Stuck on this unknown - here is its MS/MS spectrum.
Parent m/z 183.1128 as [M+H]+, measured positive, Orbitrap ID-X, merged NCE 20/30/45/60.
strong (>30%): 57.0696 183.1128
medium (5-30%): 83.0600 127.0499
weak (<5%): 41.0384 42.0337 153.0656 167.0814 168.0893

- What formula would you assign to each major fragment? 127.0499 C5H7N2O2+, 83.0600 C4H7N2+, 57.0696 C4H9+
- Losses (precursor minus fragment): C4H8 (butene) to 127.0499
- Signature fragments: 57.0696 = butyl cation
- Give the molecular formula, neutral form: C9H14N2O2
- Degree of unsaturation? 4
- SMILES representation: Cn1nc(C(C)(C)C)cc1C(=O)O
